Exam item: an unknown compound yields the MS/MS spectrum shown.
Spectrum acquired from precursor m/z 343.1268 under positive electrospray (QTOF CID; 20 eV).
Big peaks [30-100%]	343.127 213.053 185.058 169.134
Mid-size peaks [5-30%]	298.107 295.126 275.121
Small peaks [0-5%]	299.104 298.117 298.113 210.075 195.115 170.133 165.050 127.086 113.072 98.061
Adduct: [M+H]+
Neutral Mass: 342.1191
Precursor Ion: C16H18F3N2O3+
Fragments: 298.107 C15H15F3NO2+; 213.053 C11H8F3O+; 185.058 C10H8F3+
Neutral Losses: CH3NO (formamide (or NH3 + CO)) to 298.107
Formula: C16H17F3N2O3
Rdbe: 8
Groups: amide; benzene ring; morpholine; trifluoromethyl
Smiles: NC(=O)C1CN(C(=O)C2(c3cccc(C(F)(F)F)c3)CC2)CCO1
